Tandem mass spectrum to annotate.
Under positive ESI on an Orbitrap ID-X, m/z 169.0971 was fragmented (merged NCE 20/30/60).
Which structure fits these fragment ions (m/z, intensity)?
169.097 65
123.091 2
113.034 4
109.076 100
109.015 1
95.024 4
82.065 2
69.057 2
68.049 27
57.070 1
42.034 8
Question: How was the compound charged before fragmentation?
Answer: [M+H]+
Question: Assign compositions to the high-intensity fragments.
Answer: 109.076 C6H9N2+
Question: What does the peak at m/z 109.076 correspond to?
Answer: C6H9N2+
Question: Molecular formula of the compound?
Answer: C8H12N2O2
Question: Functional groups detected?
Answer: carboxylic acid; pyrazole
Question: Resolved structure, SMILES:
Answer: Cc1nn(C)cc1CCC(=O)O
